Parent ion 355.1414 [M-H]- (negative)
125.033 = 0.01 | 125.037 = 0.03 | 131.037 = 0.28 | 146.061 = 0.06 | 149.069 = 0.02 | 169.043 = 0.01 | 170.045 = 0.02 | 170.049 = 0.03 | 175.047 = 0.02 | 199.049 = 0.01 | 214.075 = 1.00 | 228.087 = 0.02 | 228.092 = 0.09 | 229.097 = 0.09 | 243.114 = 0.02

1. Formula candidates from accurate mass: C18H20N4O4 (+0.6 ppm), C10H21F5N4O4 (+1.1 ppm), C11H20N10O2S (-1.3 ppm), C9H19F3N10S (+5.6 ppm), C10H21FN6O7 (+8.7 ppm); 71 CHNOPSFCl formulas within 10 ppm
2. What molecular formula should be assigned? C18H20N4O4
3. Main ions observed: 229.097 C13H13N2O2-; 228.092 C13H12N2O2-; 214.075 C12H10N2O2-; 170.049 C10H6N2O-; 146.061 C9H8NO-; 125.037 C5H5N2O2-
4. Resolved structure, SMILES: COc1ccc2[nH]c(C(=O)N3CC(C)OC(c4nc(C)no4)C3)cc2c1
5. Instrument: Bruker timsTOF Pro 2
6. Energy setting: 40 eV
7. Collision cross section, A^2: 194.0
